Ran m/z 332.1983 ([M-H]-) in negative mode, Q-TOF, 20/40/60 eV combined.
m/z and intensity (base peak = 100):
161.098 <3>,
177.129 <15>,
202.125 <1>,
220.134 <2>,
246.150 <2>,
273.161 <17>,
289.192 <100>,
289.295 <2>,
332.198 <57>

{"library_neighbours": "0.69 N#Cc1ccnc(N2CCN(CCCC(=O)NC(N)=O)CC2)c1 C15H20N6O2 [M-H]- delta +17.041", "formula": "C18H27N3O3", "precursor_ion": "C18H26N3O3-", "fragments": "289.192 C17H25N2O2-; 273.161 C16H21N2O2-; 177.129 C12H17O-", "name": "3-[2-hydroxy-3,5-bis(propan-2-yl)benzamido]pyrrolidine-1-carboxamide", "smiles": "CC(C)c1cc(C(=O)NC2CCN(C(N)=O)C2)c(O)c(C(C)C)c1"}
